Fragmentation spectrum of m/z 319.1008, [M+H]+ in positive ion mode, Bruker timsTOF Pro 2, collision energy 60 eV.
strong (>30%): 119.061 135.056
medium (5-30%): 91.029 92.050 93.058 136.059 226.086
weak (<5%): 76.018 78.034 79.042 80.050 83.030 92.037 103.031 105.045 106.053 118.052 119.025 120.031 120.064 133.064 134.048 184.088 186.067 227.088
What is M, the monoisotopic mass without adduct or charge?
318.0928
Possible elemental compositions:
C15H12F2N4O2 (+2.2 ppm), C18H11FN4O (+5.8 ppm), C9H15ClN8O3 (-6.4 ppm); 68 CHNOPSFCl formulas within 10 ppm
Deduce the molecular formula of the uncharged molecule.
C15H12F2N4O2
What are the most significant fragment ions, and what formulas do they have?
83.030 C2H5F2O+; 80.050 C5H6N+
Canonical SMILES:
Cc1ccc(-c2noc(-c3ccnc(OCC(F)F)c3)n2)cn1
